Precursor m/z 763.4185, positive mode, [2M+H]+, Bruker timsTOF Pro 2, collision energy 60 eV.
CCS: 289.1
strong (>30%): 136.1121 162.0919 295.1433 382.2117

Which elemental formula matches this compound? C22H27N3O3
Precursor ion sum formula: C44H55N6O6+
Annotate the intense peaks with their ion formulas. 295.1433 C18H19N2O2+; 162.0919 C10H12NO+; 136.1121 C9H14N+
Canonical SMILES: Cc1c(NC(=O)c2cc(C)n(C3CC3)c2C)cccc1C(=O)N1CCOCC1
